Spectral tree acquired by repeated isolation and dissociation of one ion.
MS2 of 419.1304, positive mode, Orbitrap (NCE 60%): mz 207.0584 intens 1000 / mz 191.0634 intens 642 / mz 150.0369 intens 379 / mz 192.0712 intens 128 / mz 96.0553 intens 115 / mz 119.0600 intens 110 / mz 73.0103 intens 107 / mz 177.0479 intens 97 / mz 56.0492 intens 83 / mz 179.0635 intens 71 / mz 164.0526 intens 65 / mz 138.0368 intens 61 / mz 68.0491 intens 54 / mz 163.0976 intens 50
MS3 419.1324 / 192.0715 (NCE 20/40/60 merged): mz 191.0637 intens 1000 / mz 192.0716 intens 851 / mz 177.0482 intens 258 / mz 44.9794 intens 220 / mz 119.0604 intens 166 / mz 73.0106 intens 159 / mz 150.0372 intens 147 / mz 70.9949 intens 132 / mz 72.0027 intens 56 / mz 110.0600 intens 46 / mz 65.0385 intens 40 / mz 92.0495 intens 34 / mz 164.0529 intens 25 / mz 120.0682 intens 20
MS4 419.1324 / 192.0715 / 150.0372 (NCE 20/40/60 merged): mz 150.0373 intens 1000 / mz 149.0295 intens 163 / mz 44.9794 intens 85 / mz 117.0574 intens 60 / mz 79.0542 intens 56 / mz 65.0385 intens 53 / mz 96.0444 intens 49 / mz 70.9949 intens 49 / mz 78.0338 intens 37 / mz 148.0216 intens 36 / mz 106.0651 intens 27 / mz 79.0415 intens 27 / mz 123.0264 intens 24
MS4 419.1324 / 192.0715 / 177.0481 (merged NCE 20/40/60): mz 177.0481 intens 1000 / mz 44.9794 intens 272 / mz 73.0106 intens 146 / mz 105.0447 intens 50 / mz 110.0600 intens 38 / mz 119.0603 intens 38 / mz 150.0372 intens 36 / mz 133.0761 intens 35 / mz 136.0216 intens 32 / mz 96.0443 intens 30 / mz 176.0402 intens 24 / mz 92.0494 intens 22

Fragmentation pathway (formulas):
C18H23N6O2S2+, minus C8H11N4O2S gives C10H12N2S+, minus C2H4N gives C8H8NS+
C18H23N6O2S2+, minus C8H11N4O2S gives C10H12N2S+, minus CH3 gives C9H9N2S+
1. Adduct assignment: [M+H]+
2. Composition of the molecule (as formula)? C18H22N6O2S2
3. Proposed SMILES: c1(S(=O)(=O)N2CCN(c3ncccn3)CC2)cc(-c2nc(C)cs2)n(C)c1C
